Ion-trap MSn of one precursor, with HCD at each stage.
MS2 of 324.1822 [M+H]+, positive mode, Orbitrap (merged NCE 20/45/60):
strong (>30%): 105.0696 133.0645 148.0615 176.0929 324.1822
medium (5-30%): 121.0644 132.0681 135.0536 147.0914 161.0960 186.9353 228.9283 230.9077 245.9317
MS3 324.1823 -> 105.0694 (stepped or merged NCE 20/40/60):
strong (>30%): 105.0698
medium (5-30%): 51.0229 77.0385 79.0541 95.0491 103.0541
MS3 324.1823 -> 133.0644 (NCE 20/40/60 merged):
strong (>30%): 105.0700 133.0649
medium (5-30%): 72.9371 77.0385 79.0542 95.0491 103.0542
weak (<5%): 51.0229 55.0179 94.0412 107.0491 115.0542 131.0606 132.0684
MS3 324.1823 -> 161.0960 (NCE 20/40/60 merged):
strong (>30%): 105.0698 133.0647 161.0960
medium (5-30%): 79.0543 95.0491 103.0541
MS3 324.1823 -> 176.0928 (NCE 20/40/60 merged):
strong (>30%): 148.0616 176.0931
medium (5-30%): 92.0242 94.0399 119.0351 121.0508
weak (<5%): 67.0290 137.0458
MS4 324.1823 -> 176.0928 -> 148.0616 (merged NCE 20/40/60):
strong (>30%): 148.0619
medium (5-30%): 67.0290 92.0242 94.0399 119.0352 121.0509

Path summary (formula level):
C18H22N5O+ -(C10H13N5O)-> C8H9+
C18H22N5O+ -(C9H13N5)-> C9H9O+
C18H22N5O+ -(C7H9N5)-> C11H13O+
C18H22N5O+ -(C10H12O)-> C8H10N5+ -(C2H4)-> C6H6N5+
Q: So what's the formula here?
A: C18H21N5O
Q: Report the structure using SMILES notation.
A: CCOc1ccc2c(c1)CCN(c1ncnc3c1ncn3CC)C2
Q: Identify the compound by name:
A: 6-ethoxy-2-(9-ethyl-9H-purin-6-yl)-1,2,3,4-tetrahydroisoquinoline
